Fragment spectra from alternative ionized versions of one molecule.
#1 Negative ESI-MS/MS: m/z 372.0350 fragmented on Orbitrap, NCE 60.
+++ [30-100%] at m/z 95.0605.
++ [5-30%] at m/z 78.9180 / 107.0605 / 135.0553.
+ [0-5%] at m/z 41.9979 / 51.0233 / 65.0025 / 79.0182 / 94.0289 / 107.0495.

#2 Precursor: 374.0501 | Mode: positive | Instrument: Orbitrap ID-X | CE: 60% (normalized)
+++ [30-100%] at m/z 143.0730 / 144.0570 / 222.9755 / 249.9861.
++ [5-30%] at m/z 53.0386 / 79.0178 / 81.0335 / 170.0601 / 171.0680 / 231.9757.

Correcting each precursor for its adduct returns 373.0423 from 372.0350 as [M-H]-; 373.0428 from 374.0501 as [M+H]+.
- Chemical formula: C17H16BrN3O2
- Molecular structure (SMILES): Cc1cc(C)n(Cc2ccc(C(=O)Nc3cccc(Br)c3)o2)n1
